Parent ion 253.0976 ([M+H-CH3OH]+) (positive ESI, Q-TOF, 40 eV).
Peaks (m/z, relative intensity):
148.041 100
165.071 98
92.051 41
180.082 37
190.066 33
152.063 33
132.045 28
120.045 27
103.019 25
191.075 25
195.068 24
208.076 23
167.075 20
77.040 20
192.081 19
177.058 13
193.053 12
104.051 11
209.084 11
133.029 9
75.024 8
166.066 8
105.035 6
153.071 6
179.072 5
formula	C16H16N2O3
smiles	COCc1cccc(NC(=O)c2cccc(C(N)=O)c2)c1
